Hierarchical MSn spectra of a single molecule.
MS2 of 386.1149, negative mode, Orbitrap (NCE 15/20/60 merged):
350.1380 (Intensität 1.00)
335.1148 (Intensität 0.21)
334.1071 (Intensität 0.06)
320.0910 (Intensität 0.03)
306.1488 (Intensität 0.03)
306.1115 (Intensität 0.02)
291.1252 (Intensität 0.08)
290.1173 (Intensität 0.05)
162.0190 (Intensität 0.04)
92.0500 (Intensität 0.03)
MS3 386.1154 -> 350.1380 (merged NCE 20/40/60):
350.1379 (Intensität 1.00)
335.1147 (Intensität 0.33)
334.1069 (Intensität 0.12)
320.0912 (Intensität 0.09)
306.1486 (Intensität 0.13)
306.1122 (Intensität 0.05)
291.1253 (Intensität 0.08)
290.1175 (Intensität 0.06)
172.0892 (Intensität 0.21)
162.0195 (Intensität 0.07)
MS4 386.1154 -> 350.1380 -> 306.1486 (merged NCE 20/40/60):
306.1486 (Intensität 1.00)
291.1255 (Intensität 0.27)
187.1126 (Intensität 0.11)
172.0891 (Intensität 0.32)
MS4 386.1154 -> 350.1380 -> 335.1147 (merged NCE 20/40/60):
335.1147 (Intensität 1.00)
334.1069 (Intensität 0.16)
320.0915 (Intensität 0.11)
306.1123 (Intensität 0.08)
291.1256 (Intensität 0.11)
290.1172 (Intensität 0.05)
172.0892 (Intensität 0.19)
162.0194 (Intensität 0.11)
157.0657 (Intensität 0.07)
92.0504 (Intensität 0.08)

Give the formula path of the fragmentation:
C21H21ClNO4- -(ClH)-> C21H20NO4- -(CO2)-> C20H20NO2-
C21H21ClNO4- -(ClH)-> C21H20NO4- -(CH3)-> C20H17NO4-
- Adduct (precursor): [M+Cl]-
- State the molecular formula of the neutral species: C21H21NO4
- Any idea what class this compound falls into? Benzenoids > Benzene and substituted derivatives > Anilides
- Identify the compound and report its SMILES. CC1(C)C(=O)C(C)(C)c2cc(C(=O)Nc3ccc(C(=O)O)cc3)ccc21
